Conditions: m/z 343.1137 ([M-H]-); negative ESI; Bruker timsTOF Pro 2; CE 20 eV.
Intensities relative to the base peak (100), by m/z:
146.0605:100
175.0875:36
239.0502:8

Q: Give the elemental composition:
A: C18H20N2O3S
Q: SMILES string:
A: Cc1cccc2oc(CCNS(=O)(=O)CCc3ccccc3)nc12
